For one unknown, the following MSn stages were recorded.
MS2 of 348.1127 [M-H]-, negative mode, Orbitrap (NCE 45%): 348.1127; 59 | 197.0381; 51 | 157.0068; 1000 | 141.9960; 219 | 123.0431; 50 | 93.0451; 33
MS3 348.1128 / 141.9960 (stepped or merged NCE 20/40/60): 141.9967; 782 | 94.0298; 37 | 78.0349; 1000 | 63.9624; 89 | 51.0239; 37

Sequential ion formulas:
C15H18N5O3S-, minus C10H14N4O gives C5H4NO2S-
formula	C15H19N5O3S
name	N-[1-(3-ETHOXYPYRAZIN-2-YL)PYRROLIDIN-3-YL]PYRIDINE-3-SULFONAMIDE
smiles	CCOc1nccnc1N1CCC(NS(=O)(=O)c2cccnc2)C1
